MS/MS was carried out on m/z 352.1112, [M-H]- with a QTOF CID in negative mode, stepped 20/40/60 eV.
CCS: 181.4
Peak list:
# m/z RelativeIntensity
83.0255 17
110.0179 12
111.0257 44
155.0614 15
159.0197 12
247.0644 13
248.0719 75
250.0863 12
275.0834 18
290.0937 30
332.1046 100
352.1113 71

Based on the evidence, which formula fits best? C19H16FN3O3
Which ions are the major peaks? 332.1046 C19H14N3O3-, 290.0937 C17H12N3O2-, 250.0863 C16H12NO2-, 248.0719 C16H10NO2-, 155.0614 C10H7N2-, 111.0257 C6H4FO-, 83.0255 C3H3N2O-
What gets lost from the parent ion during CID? FH (hydrogen fluoride) to 332.1046
Calc. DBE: 13
Give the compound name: 3-fluoro-2-[3-(5-methyl-1,3,4-oxadiazol-2-yl)-1,2,3,4-tetrahydroisoquinoline-2-carbonyl]phenol
Resolved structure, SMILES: c1(C2Cc3ccccc3CN2C(=O)c2c(O)cccc2F)nnc(C)o1
